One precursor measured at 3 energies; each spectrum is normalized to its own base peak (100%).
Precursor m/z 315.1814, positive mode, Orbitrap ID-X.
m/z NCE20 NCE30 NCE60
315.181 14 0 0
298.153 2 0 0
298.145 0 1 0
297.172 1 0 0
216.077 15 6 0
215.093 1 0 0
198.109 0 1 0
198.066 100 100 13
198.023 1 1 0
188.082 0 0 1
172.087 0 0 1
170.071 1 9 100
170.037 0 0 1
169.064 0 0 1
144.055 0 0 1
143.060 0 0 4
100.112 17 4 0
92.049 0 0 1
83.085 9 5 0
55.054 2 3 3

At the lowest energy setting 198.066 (C11H8N3O+) is the base peak; at the highest, 170.071 (C10H8N3+) is.
ADDUCT: [M+H]+
FRAGMENTS: 198.066 C11H8N3O+; 170.071 C10H8N3+; 100.112 C6H14N+
FORMULA: C17H22N4O2
SMILES: CCC(C)C(CO)NC(=O)c1cccc(Nc2ncccn2)c1
